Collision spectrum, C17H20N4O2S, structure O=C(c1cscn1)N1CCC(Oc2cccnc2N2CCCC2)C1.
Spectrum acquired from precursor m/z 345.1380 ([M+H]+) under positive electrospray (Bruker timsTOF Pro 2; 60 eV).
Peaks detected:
82.0291/25.5
83.9905/15.5
111.0557/10.1
111.9856/100.0
123.0557/82.8
163.0872/37.6
165.1027/36.0
Collision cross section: 172.2
